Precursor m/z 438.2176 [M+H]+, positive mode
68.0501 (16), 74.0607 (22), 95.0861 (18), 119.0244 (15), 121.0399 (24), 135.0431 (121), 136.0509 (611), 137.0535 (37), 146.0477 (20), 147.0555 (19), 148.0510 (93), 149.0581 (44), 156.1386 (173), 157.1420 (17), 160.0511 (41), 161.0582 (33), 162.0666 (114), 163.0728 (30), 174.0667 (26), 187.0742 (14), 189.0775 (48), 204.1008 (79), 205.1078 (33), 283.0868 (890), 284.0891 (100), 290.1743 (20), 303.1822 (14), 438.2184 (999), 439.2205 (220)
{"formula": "C20H31N5O4S", "fragments": "156.1386 C9H18NO+, 136.0509 C6H6N3O+, 135.0431 C8H7O2+", "groups": "sulfonamide, urea, pyridine, piperazine", "smiles": "CS(=O)(=O)N1CCN(c2ccc(NC(=O)N3CCOCC(C4CCC4)C3)cn2)CC1", "instrument": "Bruker timsTOF Pro 2", "collision_energy": "stepped 20/40/60 eV", "ccs": "211.3"}
